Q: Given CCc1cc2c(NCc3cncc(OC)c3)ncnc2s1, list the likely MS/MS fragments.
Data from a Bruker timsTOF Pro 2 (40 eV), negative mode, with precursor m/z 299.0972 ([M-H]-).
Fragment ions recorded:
93.0224 32
108.0451 9 C6H6NO-
121.0404 24 C6H5N2O-
150.0243 11 C7H6N2S-
162.0139 6 C7H4N3S-
163.0341 6 C8H7N2S-
176.0286 11 C8H6N3S-
283.0666 100 C14H11N4OS-
